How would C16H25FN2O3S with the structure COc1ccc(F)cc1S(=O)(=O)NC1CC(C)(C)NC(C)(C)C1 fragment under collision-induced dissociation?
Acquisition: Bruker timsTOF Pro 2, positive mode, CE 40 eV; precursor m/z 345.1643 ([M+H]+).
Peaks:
77.0384 11 | 81.0703 21 | 83.0731 37 | 84.0806 11 | 95.0291 23 | 97.0452 63 | 123.1176 25 | 125.0401 15 | 140.1442 30 | 141.0354 40 | 189.0016 100 | 272.0746 40
